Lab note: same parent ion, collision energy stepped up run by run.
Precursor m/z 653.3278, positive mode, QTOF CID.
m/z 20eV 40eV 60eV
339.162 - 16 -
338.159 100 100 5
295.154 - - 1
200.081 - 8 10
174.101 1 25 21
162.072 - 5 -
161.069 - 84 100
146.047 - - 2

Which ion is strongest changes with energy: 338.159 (C16H21N5NaO2+) at the low end, 161.069 (C7H10N2NaO+) at the high end.
1. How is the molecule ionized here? [2M+Na]+
2. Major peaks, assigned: 338.159 C16H21N5NaO2+, 174.101 C8H13N3Na+, 161.069 C7H10N2NaO+
3. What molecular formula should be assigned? C16H21N5O2
4. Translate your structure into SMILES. COc1ccc(C)nc1NC(=O)NCc1cc(C2CC2)n(C)n1
